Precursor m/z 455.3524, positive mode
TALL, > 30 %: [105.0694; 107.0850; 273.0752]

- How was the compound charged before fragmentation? [M+H-H2O]+
- Formula: C30H48O4
- Which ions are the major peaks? 107.0850 C8H11+, 105.0694 C8H9+
- Which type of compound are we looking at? Lipids and lipid-like molecules > Prenol lipids
- Natural-product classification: Terpenoids; Triterpenoids; Oleanane triterpenoids
- What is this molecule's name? Saikogenin A
- Connectivity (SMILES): CC1(C)CCC2(CO)C(=C3C=CC4C5(C)CCC(O)C(C)(CO)C5CCC4(C)C3(C)CC2O)C1
- Documented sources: Bupleurum falcatum
- MS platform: Orbitrap ID-X
- CE: NCE 60
